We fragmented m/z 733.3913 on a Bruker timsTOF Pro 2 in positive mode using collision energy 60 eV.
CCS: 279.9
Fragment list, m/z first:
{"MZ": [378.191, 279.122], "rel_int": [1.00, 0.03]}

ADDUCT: [2M+Na]+
FORMULA: C19H25N5O2
GROUPS: amide, benzene ring
SMILES: N(CC)C(=O)C1CN(C(=O)c2nc(C)n(-c3ccccc3C(C)C)n2)C1
NAME: N-ethyl-1-{5-methyl-1-[2-(propan-2-yl)phenyl]-1H-1,2,4-triazole-3-carbonyl}azetidine-3-carboxamide
